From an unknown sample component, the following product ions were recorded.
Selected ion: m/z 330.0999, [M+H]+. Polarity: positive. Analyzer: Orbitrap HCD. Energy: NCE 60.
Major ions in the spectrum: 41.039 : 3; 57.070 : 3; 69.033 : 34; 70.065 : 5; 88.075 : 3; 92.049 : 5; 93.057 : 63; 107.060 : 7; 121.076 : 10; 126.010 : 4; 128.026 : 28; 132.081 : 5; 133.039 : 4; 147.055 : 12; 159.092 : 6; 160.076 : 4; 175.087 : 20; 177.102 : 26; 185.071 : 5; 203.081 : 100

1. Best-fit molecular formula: C17H16ClN3O2
2. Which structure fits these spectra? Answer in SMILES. O=C(Nc1ccc(Cl)cc1)Nc1ccc(N2CCCC2=O)cc1
